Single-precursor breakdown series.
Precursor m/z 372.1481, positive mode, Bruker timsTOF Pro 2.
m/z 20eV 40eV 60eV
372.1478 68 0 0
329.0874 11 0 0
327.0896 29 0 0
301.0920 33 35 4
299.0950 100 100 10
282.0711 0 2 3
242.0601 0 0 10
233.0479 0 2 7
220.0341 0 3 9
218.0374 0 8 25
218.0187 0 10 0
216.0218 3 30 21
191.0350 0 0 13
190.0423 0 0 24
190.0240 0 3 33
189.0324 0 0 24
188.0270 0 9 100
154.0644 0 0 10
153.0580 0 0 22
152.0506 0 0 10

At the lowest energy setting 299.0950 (C17H16ClN2O+) is the base peak; at the highest, 188.0270 (C11H7ClN+) is.
{"adduct": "[M+H]+", "fragments": "327.0896 C18H16ClN2O2+; 299.0950 C17H16ClN2O+; 218.0374 C12H9ClNO+; 216.0218 C12H7ClNO+; 190.0423 C11H9ClN+; 188.0270 C11H7ClN+; 153.0580 C11H7N+; 152.0506 C11H6N+", "formula": "C20H22ClN3O2", "name": "5-(4-chlorophenyl)-N-[1-(ethylcarbamoyl)cyclopentyl]pyridine-3-carboxamide", "smiles": "CCNC(=O)C1(NC(=O)c2cncc(-c3ccc(Cl)cc3)c2)CCCC1"}
